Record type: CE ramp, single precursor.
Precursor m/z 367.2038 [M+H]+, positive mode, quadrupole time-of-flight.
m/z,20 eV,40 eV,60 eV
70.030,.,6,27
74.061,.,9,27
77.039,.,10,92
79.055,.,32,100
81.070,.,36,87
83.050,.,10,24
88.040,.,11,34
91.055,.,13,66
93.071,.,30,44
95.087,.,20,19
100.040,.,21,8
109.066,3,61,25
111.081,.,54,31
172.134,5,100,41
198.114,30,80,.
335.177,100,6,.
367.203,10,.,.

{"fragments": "335.177 C18H24FN2O3+, 172.134 C9H18NO2+, 111.081 C7H11O+, 100.040 C4H6NO2+, 95.087 C7H11+, 91.055 C7H7+, 88.040 C3H6NO2+, 83.050 C5H7O+", "formula": "C19H27FN2O4", "smiles": "COC(CNC(=O)N1CCOCC2(CCOCC2)C1)c1ccc(F)cc1", "name": "N-[2-(4-fluorophenyl)-2-methoxyethyl]-3,8-dioxa-11-azaspiro[5.6]dodecane-11-carboxamide"}
